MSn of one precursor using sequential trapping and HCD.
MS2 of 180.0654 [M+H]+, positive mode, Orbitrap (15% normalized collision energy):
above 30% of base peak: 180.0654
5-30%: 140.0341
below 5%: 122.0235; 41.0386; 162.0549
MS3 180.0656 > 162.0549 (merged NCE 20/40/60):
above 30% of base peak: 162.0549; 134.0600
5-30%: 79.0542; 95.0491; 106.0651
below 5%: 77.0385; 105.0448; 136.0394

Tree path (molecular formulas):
C9H10NO3+ -(H2O)-> C9H8NO2+
Formula	C9H9NO3
Smiles	O=C(O)c1ccc(=O)n(C2CC2)c1
